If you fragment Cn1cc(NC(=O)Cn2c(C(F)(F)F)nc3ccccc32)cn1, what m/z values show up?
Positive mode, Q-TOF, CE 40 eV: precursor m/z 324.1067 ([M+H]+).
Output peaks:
>30% | 96.062, 110.072, 187.049 [C8H6F3N2+]
5-30% | 83.061 [C4H7N2+], 93.045, 95.061, 97.040, 167.043
<5% | 78.034, 81.045 [C4H5N2+], 111.055, 121.040 [C6H5N2O+], 131.062, 138.066 [C6H8N3O+], 199.049 [C9H6F3N2+]
CCS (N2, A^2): 168.1
